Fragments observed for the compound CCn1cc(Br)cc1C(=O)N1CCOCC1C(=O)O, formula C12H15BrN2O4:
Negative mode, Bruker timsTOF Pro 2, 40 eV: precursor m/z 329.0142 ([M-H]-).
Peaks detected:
[78.9180,4] [143.9453,100] [171.9765,10] [215.9663,6]
